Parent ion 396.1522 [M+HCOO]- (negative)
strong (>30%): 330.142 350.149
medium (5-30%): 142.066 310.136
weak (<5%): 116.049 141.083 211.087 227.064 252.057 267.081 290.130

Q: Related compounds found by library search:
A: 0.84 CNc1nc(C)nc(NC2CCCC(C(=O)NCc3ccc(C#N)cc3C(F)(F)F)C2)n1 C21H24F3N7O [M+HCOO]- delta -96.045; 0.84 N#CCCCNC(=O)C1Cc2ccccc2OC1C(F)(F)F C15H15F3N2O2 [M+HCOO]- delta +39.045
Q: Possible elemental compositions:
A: C18H26ClN3S (+1.1 ppm), C18H20F3N3O (-5.3 ppm), C14H26ClN3O5 (-6.0 ppm), C11H25N7O2S2 (+8.2 ppm), C12H24F3NO7 (+10.0 ppm); 50 CHNOPSFCl formulas within 10 ppm
Q: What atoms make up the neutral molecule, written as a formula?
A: C18H20F3N3O
Q: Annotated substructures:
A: amide, tertiary amine, nitrile, benzene ring, piperidine, trifluoromethyl
Q: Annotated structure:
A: N#CC1(c2ccc(C(=O)NC3CCCN(CC(F)(F)F)C3)cc2)CC1
Q: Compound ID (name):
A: 4-(1-cyanocyclopropyl)-N-[1-(2,2,2-trifluoroethyl)piperidin-3-yl]benzamide
Q: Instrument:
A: Bruker timsTOF Pro 2
Q: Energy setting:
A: 20/40/60 eV combined
Q: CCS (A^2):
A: 213.4
